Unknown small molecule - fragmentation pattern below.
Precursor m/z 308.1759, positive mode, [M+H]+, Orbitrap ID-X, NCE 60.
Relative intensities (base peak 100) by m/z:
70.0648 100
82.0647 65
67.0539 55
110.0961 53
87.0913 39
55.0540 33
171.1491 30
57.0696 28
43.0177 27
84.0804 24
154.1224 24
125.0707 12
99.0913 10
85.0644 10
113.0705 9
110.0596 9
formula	C16H22FN3O2
smiles	O=C(Nc1ccccc1F)NC1CCN(C2CCOCC2)C1
